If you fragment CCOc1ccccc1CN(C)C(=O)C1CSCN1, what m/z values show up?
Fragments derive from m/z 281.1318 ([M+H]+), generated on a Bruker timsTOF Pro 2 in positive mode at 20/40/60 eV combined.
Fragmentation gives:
77.0389; 0.07 C6H5+
79.0547; 0.04 C6H7+
91.0547; 0.52 C7H7+
107.0496; 0.14 C7H7O+
107.0862; 0.08 C8H11+
115.0549; 0.02 C9H7+
117.0704; 0.02 C9H9+
135.0814; 1.00 C9H11O+
CCS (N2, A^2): 163.6
